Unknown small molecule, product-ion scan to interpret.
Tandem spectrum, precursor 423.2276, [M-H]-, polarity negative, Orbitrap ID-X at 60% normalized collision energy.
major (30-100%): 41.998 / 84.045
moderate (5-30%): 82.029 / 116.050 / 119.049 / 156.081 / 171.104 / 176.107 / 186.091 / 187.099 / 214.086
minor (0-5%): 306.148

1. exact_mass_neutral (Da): 424.2362
2. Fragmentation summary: 214.086 C13H12NO2-; 186.091 C12H12NO-; 176.107 C11H14NO-; 156.081 C11H10N-; 116.050 C8H6N-; 84.045 C4H6NO-; 82.029 C4H4NO-; 41.998 CNO-
3. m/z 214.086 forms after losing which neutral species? C12H19NO2
4. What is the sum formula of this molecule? C25H32N2O4
5. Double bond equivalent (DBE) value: 11
6. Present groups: ester, amide, methoxy, benzene ring
7. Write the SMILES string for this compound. c1(C(C)(C)C)ccc(C(=O)NC(Cc2ccccc2)C(=O)NCCCC(=O)OC)cc1
